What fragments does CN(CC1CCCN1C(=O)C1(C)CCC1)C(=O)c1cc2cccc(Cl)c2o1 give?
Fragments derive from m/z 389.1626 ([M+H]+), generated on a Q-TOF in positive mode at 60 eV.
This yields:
67.0542 → 0.07
69.0699 → 0.58
84.0806 → 0.06
123.0000 → 0.16
150.1280 → 0.17
152.1073 → 0.83
165.0108 → 0.48
165.1163 → 0.06
165.1394 → 0.06
178.9899 → 0.59
180.1386 → 0.15
191.0136 → 0.05
192.0216 → 0.22
233.0484 → 0.58
275.0946 → 1.00
